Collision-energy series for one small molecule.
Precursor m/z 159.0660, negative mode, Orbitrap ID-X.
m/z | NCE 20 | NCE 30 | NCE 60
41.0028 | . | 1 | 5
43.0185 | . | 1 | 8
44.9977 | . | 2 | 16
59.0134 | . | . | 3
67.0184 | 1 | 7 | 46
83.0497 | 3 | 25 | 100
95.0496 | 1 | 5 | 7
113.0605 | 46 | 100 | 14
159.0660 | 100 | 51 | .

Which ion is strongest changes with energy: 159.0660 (C7H11O4-) at the low end, 83.0497 (C5H7O-) at the high end.
Q: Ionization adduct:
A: [M-H]-
Q: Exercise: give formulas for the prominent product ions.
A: 113.0605 C6H9O2-; 83.0497 C5H7O-; 67.0184 C4H3O-; 44.9977 CHO2-
Q: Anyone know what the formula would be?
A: C7H12O4
Q: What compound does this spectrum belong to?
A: 2-hydroxy-2-(oxan-4-yl)acetic acid
Q: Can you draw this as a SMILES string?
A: O=C(O)C(O)C1CCOCC1
